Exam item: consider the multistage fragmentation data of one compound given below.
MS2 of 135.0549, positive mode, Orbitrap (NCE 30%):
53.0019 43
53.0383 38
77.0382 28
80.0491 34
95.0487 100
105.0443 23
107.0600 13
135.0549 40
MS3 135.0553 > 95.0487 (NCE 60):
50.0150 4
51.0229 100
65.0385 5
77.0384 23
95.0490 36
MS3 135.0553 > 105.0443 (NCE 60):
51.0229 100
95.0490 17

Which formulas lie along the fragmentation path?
C7H7N2O+ -(CN2)-> C6H7O+
C7H7N2O+ -(CH2O)-> C6H5N2+
1. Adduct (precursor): [M+H-H2O]+
2. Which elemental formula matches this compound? C7H8N2O2
3. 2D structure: O=C(O)c1cc(C2CC2)[nH]n1
4. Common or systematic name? 3-cyclopropyl-1H-pyrazole-5-carboxylic acid
